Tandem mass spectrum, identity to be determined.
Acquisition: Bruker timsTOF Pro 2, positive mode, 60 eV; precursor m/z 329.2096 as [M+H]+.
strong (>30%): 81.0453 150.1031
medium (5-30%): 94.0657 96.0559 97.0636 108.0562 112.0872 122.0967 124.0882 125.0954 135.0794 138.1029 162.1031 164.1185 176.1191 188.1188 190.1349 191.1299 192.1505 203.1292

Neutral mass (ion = [M+H]+): 329.2096 - 1.0073 = 328.2023 Da.
Formula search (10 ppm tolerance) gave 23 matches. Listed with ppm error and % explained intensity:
C14H25FN6O2 +0.1 ppm, 94%
C15H29N4O2P -1.5 ppm, 94%
C16H29ClN4O -2.0 ppm, 80%
C17H24N6O +3.5 ppm, 100%
C14H28N6OS -6.7 ppm, 94%
The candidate C17H24N6O wins on explained fragment intensity; error +3.5 ppm, RDBE 9.
Here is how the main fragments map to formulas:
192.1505 C11H18N3+, loss of C6H7N3O
176.1191 C10H14N3+, loss of C7H11N3O
162.1031 C9H12N3+, loss of C8H13N3O
150.1031 C8H12N3+, loss of C9H13N3O
138.1029 C7H12N3+, loss of C10H13N3O
112.0872 C5H10N3+, loss of C12H15N3O
81.0453 C4H5N2+, loss of C13H20N4O
Cleavage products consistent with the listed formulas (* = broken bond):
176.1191 *C(c1nc(C(C)C)n[nH]1)C(*)C1CC1
138.1029 *CC(*)c1nc(C(C)C)n[nH]1
112.0872 *c1nc(C(C)C)n[nH]1
81.0453 *Cn1cccn1
The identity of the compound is CC(C)c1n[nH]c(C2CN(C(=O)Cn3cccn3)CC2C2CC2)n1, formula C17H24N6O.
